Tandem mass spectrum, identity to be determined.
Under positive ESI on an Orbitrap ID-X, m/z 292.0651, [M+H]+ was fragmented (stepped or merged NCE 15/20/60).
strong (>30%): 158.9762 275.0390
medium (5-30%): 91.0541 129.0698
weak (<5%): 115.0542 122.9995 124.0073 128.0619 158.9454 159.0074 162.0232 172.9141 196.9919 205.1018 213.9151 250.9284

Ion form [M+H]+; neutral M computed as 292.0651 - 1.0073 = 291.0578.
Got 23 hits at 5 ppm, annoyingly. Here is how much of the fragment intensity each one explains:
C16H15Cl2N -1.1 ppm, 98%
C10H12F2N3O3P -2.1 ppm, 98%
C11H12ClF2N3O2 -2.7 ppm, 98%
Candidate C16H15Cl2N preferred (-1.1 ppm, RDBE 9); candidates such as C10H12F2N3O3P achieve the same coverage only with more heteroatom kinds.
Annotated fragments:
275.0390 C16H13Cl2+, loss of ammonia (H3N)
158.9762 C7H5Cl2+, loss of C9H11N
129.0698 C10H9+, loss of C6H7Cl2N
122.9995 C7H4Cl+, loss of C9H12ClN
91.0541 C7H7+, loss of C9H9Cl2N; benzyl/tropylium
Substructure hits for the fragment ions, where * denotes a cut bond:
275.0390 *C1CCC(c2ccc(Cl)c(Cl)c2)c2ccccc21
158.9762 *C(*)c1ccc(Cl)c(Cl)c1
129.0698 *C1CCC(*)c2ccccc21
Output: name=Dasotraline; formula=C16H15Cl2N; smiles=NC1CCC(c2ccc(Cl)c(Cl)c2)c2ccccc21
